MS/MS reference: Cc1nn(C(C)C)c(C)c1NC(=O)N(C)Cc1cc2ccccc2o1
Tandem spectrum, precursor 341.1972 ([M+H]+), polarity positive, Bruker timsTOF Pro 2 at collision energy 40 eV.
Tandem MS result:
mz_array = [131.0498, 138.0670, 180.1139]
intensity_array = [229, 1000, 175]
annotation = ["C9H7O+", "C6H8N3O+", "C9H14N3O+"]
